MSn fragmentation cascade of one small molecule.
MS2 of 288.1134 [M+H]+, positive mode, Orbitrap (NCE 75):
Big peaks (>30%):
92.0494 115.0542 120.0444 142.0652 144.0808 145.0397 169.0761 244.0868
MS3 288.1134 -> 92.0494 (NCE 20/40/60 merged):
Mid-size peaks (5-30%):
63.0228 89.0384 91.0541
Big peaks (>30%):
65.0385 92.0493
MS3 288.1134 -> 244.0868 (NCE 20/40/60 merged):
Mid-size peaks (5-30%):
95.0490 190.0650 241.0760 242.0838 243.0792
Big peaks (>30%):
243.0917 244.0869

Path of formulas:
C18H14N3O+ -(C2H4O)-> C16H10N3+
1. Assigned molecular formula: C18H13N3O
2. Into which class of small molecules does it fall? Organoheterocyclic compounds > Indoles and derivatives > Pyridoindoles
3. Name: Rutaecarpine
4. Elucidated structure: O=c1c2ccccc2nc2n1CCc1c-2[nH]c2ccccc12
